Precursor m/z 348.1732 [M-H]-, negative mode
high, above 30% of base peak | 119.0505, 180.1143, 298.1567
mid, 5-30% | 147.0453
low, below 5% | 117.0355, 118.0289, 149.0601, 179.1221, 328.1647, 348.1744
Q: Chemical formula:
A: C18H24FN3O3
Q: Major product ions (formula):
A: 180.1143 C9H14N3O-; 149.0601 C9H9O2-; 119.0505 C8H7O-
Q: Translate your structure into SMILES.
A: CN(C)C(=O)N1CCC(C(=O)NC2(c3ccccc3F)COC2)CC1
Q: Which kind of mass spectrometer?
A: Bruker timsTOF Pro 2
Q: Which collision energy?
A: 20 eV
Q: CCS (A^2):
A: 186.4
